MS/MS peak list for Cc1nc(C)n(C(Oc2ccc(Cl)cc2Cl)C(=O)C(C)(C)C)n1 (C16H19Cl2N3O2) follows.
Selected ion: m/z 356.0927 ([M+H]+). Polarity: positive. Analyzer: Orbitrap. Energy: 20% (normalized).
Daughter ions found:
up to 5%: m/z 115.075 [C6H11O2+] 229.028 98.071 [C4H8N3+] 57.070 [C4H9+]
5 to 30%: m/z 111.079 [C5H9N3+] 195.136 [C10H17N3O+] 69.070 [C5H9+] 138.066 [C6H8N3O+]
over 30%: m/z 356.092 [C16H20Cl2N3O2+] 231.034 [C11H13Cl2O+]
